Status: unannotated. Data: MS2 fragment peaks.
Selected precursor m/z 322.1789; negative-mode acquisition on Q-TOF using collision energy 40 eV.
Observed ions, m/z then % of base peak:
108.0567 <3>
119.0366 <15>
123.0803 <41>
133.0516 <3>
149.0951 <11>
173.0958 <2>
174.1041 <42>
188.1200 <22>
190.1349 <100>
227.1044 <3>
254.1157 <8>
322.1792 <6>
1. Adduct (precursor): [M-H]-
2. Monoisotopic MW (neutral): 323.1858
3. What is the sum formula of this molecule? C17H21N7
4. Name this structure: 3-[(3R,4R)-3-cyclopropyl-4-[3-(propan-2-yl)-1H-1,2,4-triazol-5-yl]pyrrolidin-1-yl]pyrazine-2-carbonitrile
5. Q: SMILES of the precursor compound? CC(C)c1n[nH]c(C2CN(c3nccnc3C#N)CC2C2CC2)n1
